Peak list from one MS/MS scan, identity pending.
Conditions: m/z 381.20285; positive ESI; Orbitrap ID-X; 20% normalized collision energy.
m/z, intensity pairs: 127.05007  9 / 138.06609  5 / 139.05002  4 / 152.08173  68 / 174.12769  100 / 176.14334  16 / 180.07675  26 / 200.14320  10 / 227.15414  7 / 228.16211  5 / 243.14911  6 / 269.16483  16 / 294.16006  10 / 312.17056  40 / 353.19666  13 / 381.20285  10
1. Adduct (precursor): [M+H]+
2. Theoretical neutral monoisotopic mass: 380.1961
3. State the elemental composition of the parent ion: C20H25N6O2+
4. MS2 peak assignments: 176.14334 C12H18N+; 174.12769 C12H16N+
5. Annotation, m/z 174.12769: C12H16N+
6. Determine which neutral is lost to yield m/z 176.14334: C8H7N5O2
7. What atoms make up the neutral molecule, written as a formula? C20H24N6O2
8. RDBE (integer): 12
9. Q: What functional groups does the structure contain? amide; benzene ring; piperidine
10. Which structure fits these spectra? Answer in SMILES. Cc1nnc(Cn2nnc(C(=O)N3CCC(Cc4ccccc4)CC3)c2C)o1
